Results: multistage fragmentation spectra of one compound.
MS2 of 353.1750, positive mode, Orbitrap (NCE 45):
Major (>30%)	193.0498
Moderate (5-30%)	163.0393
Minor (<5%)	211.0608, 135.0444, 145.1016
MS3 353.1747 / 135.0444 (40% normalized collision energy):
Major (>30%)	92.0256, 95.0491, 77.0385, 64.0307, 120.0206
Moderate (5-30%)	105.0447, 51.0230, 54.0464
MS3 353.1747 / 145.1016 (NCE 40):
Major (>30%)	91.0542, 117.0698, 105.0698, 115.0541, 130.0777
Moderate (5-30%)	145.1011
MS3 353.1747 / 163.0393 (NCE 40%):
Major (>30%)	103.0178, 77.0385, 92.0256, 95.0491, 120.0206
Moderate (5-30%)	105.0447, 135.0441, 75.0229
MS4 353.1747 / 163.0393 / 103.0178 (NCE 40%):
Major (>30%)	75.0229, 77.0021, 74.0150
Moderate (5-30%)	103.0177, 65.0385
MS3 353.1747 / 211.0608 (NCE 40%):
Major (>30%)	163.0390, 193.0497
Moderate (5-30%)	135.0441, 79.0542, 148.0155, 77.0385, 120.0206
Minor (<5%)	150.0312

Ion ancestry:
C22H25O4+, minus C14H18O2 gives C8H7O2+
C22H25O4+, minus C11H12O4 gives C11H13+
C22H25O4+, minus C13H18O gives C9H7O3+, minus C2H4O2 gives C7H3O+
Q: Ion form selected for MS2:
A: [M+H]+
Q: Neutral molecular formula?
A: C22H24O4
Q: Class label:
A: Phenylpropanoids and polyketides > Flavonoids > Flavans
Q: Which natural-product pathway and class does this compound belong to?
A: Shikimates and Phenylpropanoids / Flavonoids / Flavanones
Q: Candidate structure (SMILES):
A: COc1cc(OC)c2c(c1CC=C(C)C)OC(c1ccccc1)CC2=O
Q: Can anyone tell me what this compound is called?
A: candidone
Q: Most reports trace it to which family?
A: Fabaceae
